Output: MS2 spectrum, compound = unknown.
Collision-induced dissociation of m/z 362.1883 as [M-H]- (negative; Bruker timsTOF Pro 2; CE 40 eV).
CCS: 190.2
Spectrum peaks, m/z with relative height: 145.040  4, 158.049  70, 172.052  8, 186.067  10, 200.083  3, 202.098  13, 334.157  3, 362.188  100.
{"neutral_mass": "363.1947", "precursor_ion": "C22H24N3O2-", "fragments": "202.098 C11H12N3O-, 186.067 C10H8N3O-, 158.049 C9H6N2O-", "formula": "C22H25N3O2", "rdbe": "12", "groups": "tertiary amine, benzene ring, pyrimidine", "smiles": "CCN(CCCc1ccc2c(c1)CCO2)Cc1nc2ccccc2c(=O)[nH]1"}
